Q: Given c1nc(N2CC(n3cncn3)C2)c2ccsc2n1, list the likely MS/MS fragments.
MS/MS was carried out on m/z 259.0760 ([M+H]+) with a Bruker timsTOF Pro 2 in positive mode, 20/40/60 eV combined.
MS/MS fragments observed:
- ABUNDANT (> 30 %): 259.076 190.044 164.028
- LESS ABUNDANT (5–30 %): 135.001 110.006 137.017 163.033
